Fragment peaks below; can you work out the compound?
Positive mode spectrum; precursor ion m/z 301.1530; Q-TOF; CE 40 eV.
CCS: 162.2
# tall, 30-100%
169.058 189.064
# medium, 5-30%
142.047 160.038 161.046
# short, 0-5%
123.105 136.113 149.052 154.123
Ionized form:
[M+H]+
Give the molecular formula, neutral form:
C15H19F3N2O
2D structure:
OC1CCN(Cc2ncccc2C(F)(F)F)C12CCCC2
